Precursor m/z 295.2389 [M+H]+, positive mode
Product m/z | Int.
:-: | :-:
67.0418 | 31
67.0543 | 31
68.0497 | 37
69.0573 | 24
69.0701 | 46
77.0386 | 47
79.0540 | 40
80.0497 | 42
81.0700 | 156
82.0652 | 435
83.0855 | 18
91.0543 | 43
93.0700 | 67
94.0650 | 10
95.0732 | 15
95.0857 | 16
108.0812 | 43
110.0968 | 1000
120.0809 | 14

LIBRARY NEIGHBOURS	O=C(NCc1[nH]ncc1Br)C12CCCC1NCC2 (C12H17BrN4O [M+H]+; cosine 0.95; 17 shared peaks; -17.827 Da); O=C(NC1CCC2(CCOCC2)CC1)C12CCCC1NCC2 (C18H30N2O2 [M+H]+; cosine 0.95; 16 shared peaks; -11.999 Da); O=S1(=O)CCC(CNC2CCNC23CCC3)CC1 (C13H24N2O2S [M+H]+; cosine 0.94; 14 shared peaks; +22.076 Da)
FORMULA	C17H30N2O2
GROUPS	amide; secondary amine; pyrrolidine
SMILES	CC(C)(CNC(=O)C12CCCC1NCC2)C1CCOCC1
INSTRUMENT	Bruker timsTOF Pro 2
COLLISION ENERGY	60 eV
CCS	177.9
